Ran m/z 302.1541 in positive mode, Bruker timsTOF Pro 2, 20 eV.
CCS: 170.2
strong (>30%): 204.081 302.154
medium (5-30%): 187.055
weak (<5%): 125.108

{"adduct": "[M+H]+", "formula": "C13H23N3O3S", "groups": "sulfonamide; pyrazole", "smiles": "CCn1nc(C)c(S(=O)(=O)NC2(C)CCOCC2)c1C"}
